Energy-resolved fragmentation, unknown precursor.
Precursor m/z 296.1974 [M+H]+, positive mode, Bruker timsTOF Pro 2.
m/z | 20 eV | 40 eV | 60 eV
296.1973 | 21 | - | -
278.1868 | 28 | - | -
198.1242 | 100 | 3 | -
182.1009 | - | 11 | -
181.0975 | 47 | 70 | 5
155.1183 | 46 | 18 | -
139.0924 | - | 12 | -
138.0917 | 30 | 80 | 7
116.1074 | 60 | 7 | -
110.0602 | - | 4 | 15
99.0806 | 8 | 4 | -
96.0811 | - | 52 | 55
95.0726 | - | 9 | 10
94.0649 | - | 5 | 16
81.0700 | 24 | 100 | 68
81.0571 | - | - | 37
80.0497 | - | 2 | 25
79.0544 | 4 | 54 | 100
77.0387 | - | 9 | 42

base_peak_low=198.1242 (C9H16N3O2+); base_peak_high=79.0544 (C6H7+)
1. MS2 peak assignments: 278.1868 C15H24N3O2+; 198.1242 C9H16N3O2+; 181.0975 C9H13N2O2+; 155.1183 C8H15N2O+; 138.0917 C8H12NO+; 116.1074 C6H14NO+; 110.0602 C6H8NO+; 96.0811 C6H10N+
2. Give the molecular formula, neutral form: C15H25N3O3
3. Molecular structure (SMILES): Cc1noc(C)c1C(C)CNC(=O)NC1(CCO)CCC1
4. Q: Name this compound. 1-[2-(3,5-dimethyl-1,2-oxazol-4-yl)propyl]-3-[1-(2-hydroxyethyl)cyclobutyl]urea
